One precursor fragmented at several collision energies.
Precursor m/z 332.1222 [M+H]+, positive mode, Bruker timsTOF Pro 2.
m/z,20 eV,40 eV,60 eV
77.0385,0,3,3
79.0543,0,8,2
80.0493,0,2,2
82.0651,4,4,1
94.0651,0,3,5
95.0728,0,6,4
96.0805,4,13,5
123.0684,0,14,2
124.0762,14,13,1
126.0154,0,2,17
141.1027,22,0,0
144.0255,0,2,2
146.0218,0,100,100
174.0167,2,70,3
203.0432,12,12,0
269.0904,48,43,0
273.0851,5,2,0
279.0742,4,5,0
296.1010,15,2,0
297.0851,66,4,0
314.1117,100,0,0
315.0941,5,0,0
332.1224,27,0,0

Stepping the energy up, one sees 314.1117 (C14H15F3N3O2+) lose its lead to 146.0218 (C6H3F3N+).
Q: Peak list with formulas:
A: 314.1117 C14H15F3N3O2+; 297.0851 C14H12F3N2O2+; 296.1010 C14H13F3N3O+; 269.0904 C13H12F3N2O+; 203.0432 C8H6F3N2O+; 174.0167 C7H3F3NO+; 146.0218 C6H3F3N+; 141.1027 C7H13N2O+
Q: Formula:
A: C14H16F3N3O3
Q: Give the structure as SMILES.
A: NC(=O)CC1(O)CCCN(C(=O)c2cccc(C(F)(F)F)n2)C1
Q: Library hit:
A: 2-{3-hydroxy-1-[6-(trifluoromethyl)pyridine-2-carbonyl]piperidin-3-yl}acetamide
